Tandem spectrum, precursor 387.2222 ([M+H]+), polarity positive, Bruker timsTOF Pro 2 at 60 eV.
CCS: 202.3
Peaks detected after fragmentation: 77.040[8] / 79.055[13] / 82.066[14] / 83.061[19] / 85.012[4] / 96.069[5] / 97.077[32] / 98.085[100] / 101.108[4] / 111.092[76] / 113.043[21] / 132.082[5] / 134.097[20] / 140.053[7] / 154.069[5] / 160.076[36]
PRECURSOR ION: C21H31N4OS+
FRAGMENTS: 160.076 C10H10NO+, 111.092 C6H11N2+, 98.085 C5H10N2+
DIAGNOSTIC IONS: 77.040 = phenyl
FORMULA: C21H30N4OS
RDBE: 9
SMILES: Cc1cccc(NC(=O)CN2CCN(Cc3ncc(C(C)C)s3)CC2)c1C
